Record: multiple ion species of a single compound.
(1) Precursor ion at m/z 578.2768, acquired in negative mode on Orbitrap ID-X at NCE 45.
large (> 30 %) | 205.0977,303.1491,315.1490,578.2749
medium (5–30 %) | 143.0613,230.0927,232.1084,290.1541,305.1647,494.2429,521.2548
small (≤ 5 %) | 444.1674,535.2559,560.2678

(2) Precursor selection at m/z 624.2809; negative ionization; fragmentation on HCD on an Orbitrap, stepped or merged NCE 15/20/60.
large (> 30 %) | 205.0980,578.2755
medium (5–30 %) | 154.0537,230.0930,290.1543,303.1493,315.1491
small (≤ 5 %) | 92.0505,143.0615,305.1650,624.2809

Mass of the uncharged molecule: 579.2841 from 578.2768 as [M-H]-; 579.2827 from 624.2809 as [M+HCOO]-.
{"formula": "C34H37N5O4", "fragments": "from the [M+HCOO]- precursor, 578.2755 C34H36N5O4-, 230.0930 C12H12N3O2-, 205.0980 C11H13N2O2-, 154.0537 C10H6N2-, 143.0615 C9H7N2-", "smiles": "Cc1c(NC(=O)c2ccc(C(C)(C)C)cc2)cccc1-c1cn(C)c(=O)c(Nc2ccc(C(=O)N3CCOCC3)cc2)n1"}
